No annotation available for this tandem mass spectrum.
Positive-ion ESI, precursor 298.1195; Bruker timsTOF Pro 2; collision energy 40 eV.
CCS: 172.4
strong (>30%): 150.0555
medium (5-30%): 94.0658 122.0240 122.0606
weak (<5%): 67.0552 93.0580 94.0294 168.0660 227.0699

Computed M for [M+H]+: 298.1195 - 1.0073 = 297.1122
With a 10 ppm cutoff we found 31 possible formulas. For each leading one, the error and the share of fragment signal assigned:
C9H15N9OS +0.7 ppm, 100%
C16H15N3O3 +3.0 ppm, 100%
C11H16ClN7O +5.8 ppm, 100%
C10H16N7O2P +6.4 ppm, 100%
Rather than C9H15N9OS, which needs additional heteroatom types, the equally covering C16H15N3O3 is selected (+3.0 ppm, RDBE 11).
Fragments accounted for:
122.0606 C7H8NO+, loss of C9H8N2O2
94.0658 C6H8N+, loss of C10H8N2O3
Pieces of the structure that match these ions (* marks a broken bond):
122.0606 *c1coc(C2CCC2)n1
Assigned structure COc1cccc(-c2noc(-c3coc(C4CCC4)n3)n2)c1; molecular formula C16H15N3O3.
